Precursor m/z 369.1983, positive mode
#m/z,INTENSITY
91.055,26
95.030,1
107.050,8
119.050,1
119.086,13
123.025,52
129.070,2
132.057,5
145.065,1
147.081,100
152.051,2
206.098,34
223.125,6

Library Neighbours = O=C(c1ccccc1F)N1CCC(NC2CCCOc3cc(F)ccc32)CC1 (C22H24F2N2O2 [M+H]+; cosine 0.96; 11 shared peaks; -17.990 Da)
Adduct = [M+H]+
Formula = C22H25FN2O2
Groups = amide, secondary amine, benzene ring, piperidine, aryl fluoride
Smiles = c1(C(=O)N2CCC(NC3CCCOc4ccccc43)CC2)ccccc1F
Instrument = Bruker timsTOF Pro 2
Collision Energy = 40 eV
Ccs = 183.5
